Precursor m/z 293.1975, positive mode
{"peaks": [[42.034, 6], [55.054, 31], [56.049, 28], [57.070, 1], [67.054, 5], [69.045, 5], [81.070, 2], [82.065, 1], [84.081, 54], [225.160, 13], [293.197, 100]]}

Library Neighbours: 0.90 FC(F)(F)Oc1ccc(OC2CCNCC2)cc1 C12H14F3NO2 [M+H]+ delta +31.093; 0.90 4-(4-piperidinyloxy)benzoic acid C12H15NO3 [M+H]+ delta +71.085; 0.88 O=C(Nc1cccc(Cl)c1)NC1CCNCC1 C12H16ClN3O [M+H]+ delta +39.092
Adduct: [M+H]+
Candidate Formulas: C15H24N4O2 (+1.0 ppm), C10H25ClN8 (+3.9 ppm), C13H29N2O3P (-4.6 ppm); 6 CHNOPSFCl formulas within 5 ppm
Formula: C15H24N4O2
Smiles: O=C(NC1CCC(O)CC1)N1CCC(n2ccnc2)CC1
Name: 4-(1H-imidazol-1-yl)-N-[(1r,4r)-4-hydroxycyclohexyl]piperidine-1-carboxamide
Instrument: Orbitrap ID-X
Collision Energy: NCE 15/20/60 merged
